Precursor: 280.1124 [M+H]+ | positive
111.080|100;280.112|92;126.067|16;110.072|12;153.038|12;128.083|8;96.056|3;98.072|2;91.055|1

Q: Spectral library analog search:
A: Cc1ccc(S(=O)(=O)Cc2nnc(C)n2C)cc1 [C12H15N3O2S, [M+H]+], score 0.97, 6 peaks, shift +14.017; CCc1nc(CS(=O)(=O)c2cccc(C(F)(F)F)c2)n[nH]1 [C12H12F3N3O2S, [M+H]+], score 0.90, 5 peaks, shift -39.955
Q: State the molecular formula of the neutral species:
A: C13H17N3O2S
Q: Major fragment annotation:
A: 153.038 C8H9OS+; 110.072 C5H8N3+
Q: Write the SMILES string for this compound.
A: Cc1ccc(S(=O)(=O)Cc2nnc(C)n2C)cc1C
Q: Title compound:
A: 3-[(3,4-dimethylbenzenesulfonyl)methyl]-4,5-dimethyl-4H-1,2,4-triazole
Q: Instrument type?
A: Bruker timsTOF Pro 2
Q: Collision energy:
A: 20/40/60 eV combined
Q: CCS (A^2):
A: 166.2
